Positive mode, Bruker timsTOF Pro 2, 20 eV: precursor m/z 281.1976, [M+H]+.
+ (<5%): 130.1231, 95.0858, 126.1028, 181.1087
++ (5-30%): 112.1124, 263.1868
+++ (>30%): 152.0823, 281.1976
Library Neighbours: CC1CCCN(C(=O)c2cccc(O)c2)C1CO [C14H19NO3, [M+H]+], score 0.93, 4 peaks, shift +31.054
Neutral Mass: 280.1899
Candidate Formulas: C14H24N4O2 (+1.4 ppm), C11H25FN4O3 (-2.7 ppm), C9H25ClN8 (+4.5 ppm), C12H29N2O3P (-4.5 ppm), C13H29ClN2O2 (-5.1 ppm); 6 CHNOPSFCl formulas within 10 ppm
Formula: C14H24N4O2
Precursor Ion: C14H25N4O2+
Fragments: 263.1868 C14H23N4O+; 152.0823 C7H10N3O+; 130.1231 C7H16NO+; 112.1124 C7H14N+; 95.0858 C7H11+
Rdbe: 5
Smiles: CCc1nn(C)cc1NC(=O)NCC1(O)CCCCC1
